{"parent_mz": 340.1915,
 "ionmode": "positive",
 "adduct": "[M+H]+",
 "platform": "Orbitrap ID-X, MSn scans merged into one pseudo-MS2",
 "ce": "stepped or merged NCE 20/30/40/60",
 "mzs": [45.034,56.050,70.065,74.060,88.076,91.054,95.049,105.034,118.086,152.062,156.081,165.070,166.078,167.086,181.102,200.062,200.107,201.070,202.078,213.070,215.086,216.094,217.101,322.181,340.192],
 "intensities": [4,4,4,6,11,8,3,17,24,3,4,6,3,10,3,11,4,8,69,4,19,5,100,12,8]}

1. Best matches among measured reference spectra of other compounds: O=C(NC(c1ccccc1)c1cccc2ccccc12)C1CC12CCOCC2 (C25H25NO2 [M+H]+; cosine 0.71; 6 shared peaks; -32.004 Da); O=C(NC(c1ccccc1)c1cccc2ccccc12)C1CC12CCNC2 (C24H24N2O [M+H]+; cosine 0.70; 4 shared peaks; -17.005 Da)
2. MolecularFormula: C21H25NO3
3. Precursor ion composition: C21H26NO3+
4. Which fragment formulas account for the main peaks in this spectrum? 322.181 C21H24NO2+; 217.101 C17H13+; 215.086 C17H11+; 202.078 C16H10+; 167.086 C13H11+; 118.086 C5H12NO2+; 105.034 C7H5O+; 88.076 C4H10NO+
5. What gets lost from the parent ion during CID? H2O (water) to 322.181
6. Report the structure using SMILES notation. c1ccccc1C(O)(CC#CCN(CCO)CCO)c1ccccc1
